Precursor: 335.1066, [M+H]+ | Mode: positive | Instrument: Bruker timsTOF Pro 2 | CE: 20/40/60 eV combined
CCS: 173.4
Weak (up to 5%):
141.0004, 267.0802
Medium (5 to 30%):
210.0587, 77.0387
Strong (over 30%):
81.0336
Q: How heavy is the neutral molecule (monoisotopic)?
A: 334.0987
Q: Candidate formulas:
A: C16H18N2O4S (+1.8 ppm), C18H16F2O4 (-7.0 ppm), C12H14N8O2S (+9.8 ppm); 88 CHNOPSFCl formulas within 10 ppm
Q: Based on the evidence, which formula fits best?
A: C16H18N2O4S
Q: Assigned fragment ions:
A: 210.0587 C10H12NO2S+, 141.0004 C6H5O2S+, 81.0336 C5H5O+, 77.0387 C6H5+
Q: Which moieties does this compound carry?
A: amide; sulfonamide; benzene ring; pyrrolidine; furan
Q: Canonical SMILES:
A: O=C(NCc1ccco1)C1CCCN1S(=O)(=O)c1ccccc1
